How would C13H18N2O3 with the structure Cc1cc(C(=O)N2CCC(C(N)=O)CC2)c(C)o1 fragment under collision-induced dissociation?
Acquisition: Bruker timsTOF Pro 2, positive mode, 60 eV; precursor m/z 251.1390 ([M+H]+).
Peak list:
65.0394 2
67.0537 6
81.0339 55
82.0654 3
84.0815 3
95.0498 20
123.0445 100
CCS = 156.6
